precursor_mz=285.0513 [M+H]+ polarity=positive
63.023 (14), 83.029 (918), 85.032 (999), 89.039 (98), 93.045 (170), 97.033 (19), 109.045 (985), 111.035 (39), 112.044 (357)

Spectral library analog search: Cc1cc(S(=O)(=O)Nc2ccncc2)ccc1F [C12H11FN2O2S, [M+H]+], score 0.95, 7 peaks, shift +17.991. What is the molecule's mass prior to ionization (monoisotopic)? 284.0431. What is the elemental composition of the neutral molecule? C12H10F2N2O2S. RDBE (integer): 8. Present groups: sulfonamide, benzene ring, pyridine, aryl fluoride. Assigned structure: O=S(=O)(Nc1ccncc1F)c1ccc(F)c(C)c1. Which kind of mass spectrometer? Bruker timsTOF Pro 2. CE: 60 eV. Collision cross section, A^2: 162.6.
